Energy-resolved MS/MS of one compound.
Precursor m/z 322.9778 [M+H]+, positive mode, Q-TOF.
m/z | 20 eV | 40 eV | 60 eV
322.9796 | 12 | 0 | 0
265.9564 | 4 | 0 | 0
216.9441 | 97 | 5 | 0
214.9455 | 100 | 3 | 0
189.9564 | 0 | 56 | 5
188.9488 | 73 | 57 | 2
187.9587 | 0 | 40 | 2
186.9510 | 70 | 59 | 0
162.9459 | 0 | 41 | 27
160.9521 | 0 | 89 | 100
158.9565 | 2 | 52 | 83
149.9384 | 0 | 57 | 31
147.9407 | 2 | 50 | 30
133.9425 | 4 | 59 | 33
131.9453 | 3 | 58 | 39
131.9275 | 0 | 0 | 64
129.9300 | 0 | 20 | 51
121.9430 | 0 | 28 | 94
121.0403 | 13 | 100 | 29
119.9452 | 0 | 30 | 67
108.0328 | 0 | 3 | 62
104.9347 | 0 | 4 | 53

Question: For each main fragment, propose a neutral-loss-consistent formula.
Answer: 187.9587 C5H5BrN2O+, 186.9510 C5H4BrN2O+, 158.9565 C4H4BrN2+, 121.0403 C6H5N2O+, 108.0328 C5H4N2O+
Question: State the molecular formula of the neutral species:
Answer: C11H7BrN4O3
Question: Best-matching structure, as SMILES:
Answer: O=c1c(Br)cncn1Cc1nc(-c2ccco2)no1
